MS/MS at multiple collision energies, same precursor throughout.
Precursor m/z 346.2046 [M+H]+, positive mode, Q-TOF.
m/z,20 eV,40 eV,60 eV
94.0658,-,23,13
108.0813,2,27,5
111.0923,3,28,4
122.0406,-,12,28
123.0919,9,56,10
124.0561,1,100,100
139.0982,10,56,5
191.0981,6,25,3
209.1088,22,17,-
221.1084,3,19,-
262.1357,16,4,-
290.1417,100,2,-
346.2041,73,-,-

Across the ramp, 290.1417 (C14H17FN5O+) is the base peak at the low end and 124.0561 (C7H7FN+) at the high end.
FORMULA	C18H24FN5O
SMILES	CN(Cc1cn(C(C)(C)C)nn1)C1CCN(c2ccccc2F)C1=O
NAME	3-{[(1-tert-butyl-1H-1,2,3-triazol-4-yl)methyl](methyl)amino}-1-(2-fluorophenyl)pyrrolidin-2-one
